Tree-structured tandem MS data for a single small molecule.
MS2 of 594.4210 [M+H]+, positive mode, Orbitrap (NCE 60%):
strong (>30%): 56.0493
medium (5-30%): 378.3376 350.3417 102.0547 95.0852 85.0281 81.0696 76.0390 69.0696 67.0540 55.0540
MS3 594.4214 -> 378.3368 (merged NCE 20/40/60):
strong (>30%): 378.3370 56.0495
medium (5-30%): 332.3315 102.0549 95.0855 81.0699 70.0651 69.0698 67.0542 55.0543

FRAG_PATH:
C30H60NO10+ -(C6H16O8)-> C24H44NO2+
{"formula": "C30H59NO10", "smiles": "CC(O)C(CCCCCCCCCCCCCCCCC(O)C(C)NCC(=O)O)OC1OC(CO)C(O)C(O)C1O"}
